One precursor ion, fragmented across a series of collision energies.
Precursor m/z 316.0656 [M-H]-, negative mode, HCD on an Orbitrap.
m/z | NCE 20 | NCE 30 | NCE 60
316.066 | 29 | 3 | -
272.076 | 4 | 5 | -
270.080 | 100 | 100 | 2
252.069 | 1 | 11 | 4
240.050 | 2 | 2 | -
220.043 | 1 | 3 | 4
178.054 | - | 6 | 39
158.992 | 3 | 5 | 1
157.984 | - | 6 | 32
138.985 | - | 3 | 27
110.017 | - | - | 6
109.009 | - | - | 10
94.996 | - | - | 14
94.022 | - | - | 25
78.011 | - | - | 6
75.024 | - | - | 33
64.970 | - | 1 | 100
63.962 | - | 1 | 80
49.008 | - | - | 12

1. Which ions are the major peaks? 252.069 C12H14NO3S-, 178.054 C6H12NO3S-, 138.985 C6H3O2S-, 94.022 C6H3F-, 75.024 C6H3-, 64.970 HO2S-, 63.962 O2S-
2. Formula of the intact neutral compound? C13H16FNO5S
3. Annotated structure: COC1CCN(S(=O)(=O)c2ccc(C(=O)O)cc2F)CC1
